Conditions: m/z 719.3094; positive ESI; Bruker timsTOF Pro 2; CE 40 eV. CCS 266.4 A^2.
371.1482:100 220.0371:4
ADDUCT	[2M+Na]+
FORMULA	C20H20N4O2
PRECURSOR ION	C40H40N8NaO4+
FRAGMENTS	371.1482 C20H20N4NaO2+; 220.0371 C12H7NNaO2+
GROUPS	amide; benzene ring; pyridine; piperidine; pyrazole
SMILES	O=C(c1ccc(-c2ccccc2)[nH]c1=O)N1CCCC(n2cccn2)C1
NAME	6-phenyl-3-[3-(1H-pyrazol-1-yl)piperidine-1-carbonyl]-1,2-dihydropyridin-2-one
